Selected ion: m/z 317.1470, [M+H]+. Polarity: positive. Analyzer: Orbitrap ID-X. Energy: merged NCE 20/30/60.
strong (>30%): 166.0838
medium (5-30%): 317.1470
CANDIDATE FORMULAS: C13H16N8O2 (+0.3 ppm), C15H19F3N2O2 (-0.4 ppm), C20H22ClF (+1.0 ppm); 22 CHNOPSFCl formulas within 5 ppm
FORMULA: C15H19F3N2O2
SMILES: COc1ccccc1NC(=O)CN1CCC(C(F)(F)F)CC1
